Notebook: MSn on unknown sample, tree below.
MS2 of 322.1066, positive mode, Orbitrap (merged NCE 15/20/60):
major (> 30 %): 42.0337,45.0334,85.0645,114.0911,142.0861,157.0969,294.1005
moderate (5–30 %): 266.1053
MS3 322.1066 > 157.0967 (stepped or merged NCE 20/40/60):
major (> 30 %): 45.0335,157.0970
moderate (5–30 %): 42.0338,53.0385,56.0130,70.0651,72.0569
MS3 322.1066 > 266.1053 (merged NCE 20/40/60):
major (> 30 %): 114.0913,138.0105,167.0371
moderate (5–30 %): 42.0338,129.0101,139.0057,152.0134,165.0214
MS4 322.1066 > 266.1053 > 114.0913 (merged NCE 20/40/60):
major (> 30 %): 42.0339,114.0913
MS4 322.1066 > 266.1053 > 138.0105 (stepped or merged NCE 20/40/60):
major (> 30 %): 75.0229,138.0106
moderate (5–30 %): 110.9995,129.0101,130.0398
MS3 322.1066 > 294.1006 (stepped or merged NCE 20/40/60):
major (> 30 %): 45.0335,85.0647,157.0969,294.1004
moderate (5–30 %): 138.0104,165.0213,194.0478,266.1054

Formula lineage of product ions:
C14H17ClN5O2+ -(N2)-> C14H17ClN3O2+
ADDUCT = [M+H]+
FORMULA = C14H16ClN5O2
SMILES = COC1(C)CN(C(=O)Cn2nnc(-c3ccc(Cl)cc3)n2)C1
